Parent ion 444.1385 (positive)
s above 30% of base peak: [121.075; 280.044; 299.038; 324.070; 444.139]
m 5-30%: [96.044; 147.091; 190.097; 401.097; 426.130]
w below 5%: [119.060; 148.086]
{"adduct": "[M+H]+", "neutral_mass": "443.1318", "formula": "C20H16F3N7O2", "name": "1-[5-(FURAN-2-YL)-7-(TRIFLUOROMETHYL)-[1,2,4]TRIAZOLO[1,5-A]PYRIMIDINE-2-CARBONYL]-4-(PYRIDIN-2-YL)PIPERAZINE", "smiles": "O=C(c1nc2nc(-c3ccco3)cc(C(F)(F)F)n2n1)N1CCN(c2ccccn2)CC1", "instrument": "Orbitrap ID-X", "collision_energy": "merged NCE 20/45/60"}
